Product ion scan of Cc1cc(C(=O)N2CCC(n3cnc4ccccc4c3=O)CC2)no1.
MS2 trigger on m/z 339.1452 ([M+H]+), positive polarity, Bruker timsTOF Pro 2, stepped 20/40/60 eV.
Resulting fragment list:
#1 82.065 (0.05) [C5H8N+]
#2 84.080 (0.05) [C5H10N+]
#3 92.049 (0.04) [C6H6N+]
#4 96.044 (0.05) [C5H6NO+]
#5 110.024 (0.59) [C5H4NO2+]
#6 110.060 (0.08) [C6H8NO+]
#7 130.029 (0.06) [C8H4NO+]
#8 139.051 (0.25) [C6H7N2O2+]
#9 147.056 (1.00) [C8H7N2O+]
#10 191.082 (0.04) [C10H11N2O2+]
#11 193.098 (0.43) [C10H13N2O2+]
#12 339.146 (0.40) [C18H19N4O3+]
CCS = 177.4
